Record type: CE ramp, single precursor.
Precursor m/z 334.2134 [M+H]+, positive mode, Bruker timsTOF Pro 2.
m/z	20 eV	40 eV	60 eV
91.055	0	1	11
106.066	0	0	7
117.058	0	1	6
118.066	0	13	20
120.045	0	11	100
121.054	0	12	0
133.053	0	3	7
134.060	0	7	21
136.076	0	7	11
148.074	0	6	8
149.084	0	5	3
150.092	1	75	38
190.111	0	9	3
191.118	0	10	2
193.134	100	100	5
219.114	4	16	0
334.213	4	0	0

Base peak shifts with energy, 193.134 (C11H17N2O+) first, then 120.045 (C7H6NO+) at the top of the ramp.
fragments: 219.114 C12H15N2O2+, 193.134 C11H17N2O+, 191.118 C11H15N2O+, 150.092 C9H12NO+, 136.076 C8H10NO+, 134.060 C8H8NO+, 121.054 C7H7NO+, 120.045 C7H6NO+
formula: C18H27N3O3
smiles: COc1ccccc1N1CCN(C(=O)NC(C)C2CCCO2)CC1
